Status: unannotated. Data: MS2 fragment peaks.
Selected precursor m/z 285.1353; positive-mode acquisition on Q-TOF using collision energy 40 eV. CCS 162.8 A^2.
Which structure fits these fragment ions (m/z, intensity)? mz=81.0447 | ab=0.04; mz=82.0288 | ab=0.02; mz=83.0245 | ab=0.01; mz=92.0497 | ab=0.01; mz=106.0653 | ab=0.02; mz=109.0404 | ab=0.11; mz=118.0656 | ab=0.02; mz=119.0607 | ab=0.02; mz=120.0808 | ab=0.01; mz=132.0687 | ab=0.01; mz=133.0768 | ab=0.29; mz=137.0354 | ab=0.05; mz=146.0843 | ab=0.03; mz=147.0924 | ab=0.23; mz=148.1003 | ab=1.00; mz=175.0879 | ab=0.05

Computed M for [M+H]+: 285.1353 - 1.0073 = 284.1280
How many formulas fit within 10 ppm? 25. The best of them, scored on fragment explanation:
C12H17FN4O3 -1.6 ppm, 100%
C15H16N4O2 +2.5 ppm, 100%
C13H21N2O3P -3.4 ppm, 100%
Result: C15H16N4O2 (+2.5 ppm, RDBE 10). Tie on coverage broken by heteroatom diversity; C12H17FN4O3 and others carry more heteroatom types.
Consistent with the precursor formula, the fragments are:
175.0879 C10H11N2O+, loss of C5H6N2O
148.1003 C9H12N2+, loss of C6H5N2O2
147.0924 C9H11N2+, loss of C6H6N2O2
137.0354 C6H5N2O2+, loss of C9H12N2
133.0768 C8H9N2+, loss of C7H8N2O2
109.0404 C5H5N2O+, loss of C10H12N2O
81.0447 C4H5N2+, loss of C11H12N2O2
These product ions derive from n1nc(OC)ccc1C(=O)N1CCN(C)c2ccccc21, molecular formula C15H16N4O2.
